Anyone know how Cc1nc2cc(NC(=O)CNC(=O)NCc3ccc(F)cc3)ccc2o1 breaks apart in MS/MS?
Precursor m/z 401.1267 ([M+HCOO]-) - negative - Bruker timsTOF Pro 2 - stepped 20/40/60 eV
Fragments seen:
s [> 30 %]:
204.0776 [C10H10N3O2-], 207.0571 [C10H8FN2O2-], 147.0561 [C8H7N2O-]
m [5–30 %]:
355.1216 [C18H16FN4O3-]
w [≤ 5 %]:
104.0365, 132.0333 [C7H4N2O-]
Collision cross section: 268.1
